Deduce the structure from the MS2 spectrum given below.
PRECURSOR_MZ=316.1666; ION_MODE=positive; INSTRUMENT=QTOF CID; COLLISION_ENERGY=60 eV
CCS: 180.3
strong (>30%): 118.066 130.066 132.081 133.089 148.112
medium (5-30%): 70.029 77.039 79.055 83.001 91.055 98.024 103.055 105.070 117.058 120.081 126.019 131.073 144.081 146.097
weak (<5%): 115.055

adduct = [M+H]+
precursor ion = C17H22N3O3+
fragments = 148.112 C10H14N+; 133.089 C9H11N+; 132.081 C9H10N+; 130.066 C9H8N+; 118.066 C8H8N+
formula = C17H21N3O3
smiles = COc1cc(C(=O)N2CCN(c3cccc(C)c3C)CC2)on1
